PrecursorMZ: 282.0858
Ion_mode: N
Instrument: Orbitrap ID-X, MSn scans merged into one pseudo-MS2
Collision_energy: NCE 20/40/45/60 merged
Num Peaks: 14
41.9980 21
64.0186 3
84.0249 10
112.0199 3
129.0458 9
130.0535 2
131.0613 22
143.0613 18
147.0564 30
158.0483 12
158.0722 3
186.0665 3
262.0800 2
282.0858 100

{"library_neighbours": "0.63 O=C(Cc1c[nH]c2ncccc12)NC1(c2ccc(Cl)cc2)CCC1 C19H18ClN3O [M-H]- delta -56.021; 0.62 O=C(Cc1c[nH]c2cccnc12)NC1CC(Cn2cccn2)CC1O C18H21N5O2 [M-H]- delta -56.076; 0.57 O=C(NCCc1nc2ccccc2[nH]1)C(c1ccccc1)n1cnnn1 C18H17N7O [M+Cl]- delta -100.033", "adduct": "[M-H]-", "candidate_formulas": "C11H9N9O (+0.2 ppm), C13H12F3N3O (-0.6 ppm), C10H22ClN3S2 (-4.6 ppm); 16 CHNOPSFCl formulas within 5 ppm", "formula": "C13H12F3N3O", "groups": "amide, pyridine, trifluoromethyl", "smiles": "O=C(Cc1c[nH]c2ncccc12)N1CC(C(F)(F)F)C1"}
